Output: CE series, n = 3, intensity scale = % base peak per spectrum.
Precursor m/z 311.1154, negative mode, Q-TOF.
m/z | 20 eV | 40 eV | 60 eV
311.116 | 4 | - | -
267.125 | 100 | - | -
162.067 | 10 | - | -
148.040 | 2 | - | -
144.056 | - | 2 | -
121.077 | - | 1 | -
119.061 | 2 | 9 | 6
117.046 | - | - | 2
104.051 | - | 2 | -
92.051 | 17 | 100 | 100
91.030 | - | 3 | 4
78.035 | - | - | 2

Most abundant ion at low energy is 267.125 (C15H15N4O-); at high energy it is 92.051 (C6H6N-).
adduct	[M-H]-
formula	C16H16N4O3
smiles	O=C(NC(Cc1ccncc1)C(=O)O)c1ccnc(C2CC2)n1
